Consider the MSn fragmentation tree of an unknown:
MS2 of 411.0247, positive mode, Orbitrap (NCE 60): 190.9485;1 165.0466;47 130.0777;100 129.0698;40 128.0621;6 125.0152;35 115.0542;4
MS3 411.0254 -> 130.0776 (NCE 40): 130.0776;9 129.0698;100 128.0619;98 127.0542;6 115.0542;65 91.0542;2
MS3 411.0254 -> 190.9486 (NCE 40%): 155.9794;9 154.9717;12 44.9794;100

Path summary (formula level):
C19H18Cl3N2S+ -(C9H8Cl3N2S)-> C10H10+
C19H18Cl3N2S+ -(C12H13ClN2)-> C7H5Cl2S+
adduct	[M+H]+
formula	C19H17Cl3N2S
smiles	Clc1ccc(CCC(Cn2ccnc2)Sc2c(Cl)cccc2Cl)cc1
name	Butoconazole
